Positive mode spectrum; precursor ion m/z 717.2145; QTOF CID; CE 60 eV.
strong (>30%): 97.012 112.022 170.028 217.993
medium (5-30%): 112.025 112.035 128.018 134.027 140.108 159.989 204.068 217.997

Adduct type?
[2M+H]+
What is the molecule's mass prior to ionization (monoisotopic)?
358.1021
What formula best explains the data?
C15H22N2O4S2
Product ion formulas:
204.068 C8H14NO3S+, 159.989 C5H6NOS2+, 140.108 C8H14NO+, 112.022 C5H6NS+, 97.012 C5H5S+
Write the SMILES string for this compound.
CC(=O)NCc1ccc(S(=O)(=O)N(CC2CCOC2)C2CC2)s1
